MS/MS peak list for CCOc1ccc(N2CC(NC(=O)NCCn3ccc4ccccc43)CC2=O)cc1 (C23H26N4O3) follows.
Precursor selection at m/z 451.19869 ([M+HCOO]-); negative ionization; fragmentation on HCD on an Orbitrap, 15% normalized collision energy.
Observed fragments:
405.19241 = 999 <C23H25N4O3->
44.99766 = 332
202.08607 = 193
202.09830 = 147 <C11H12N3O->
451.19819 = 129
116.05001 = 93 <C8H6N->
288.13452 = 34 <C15H18N3O3->
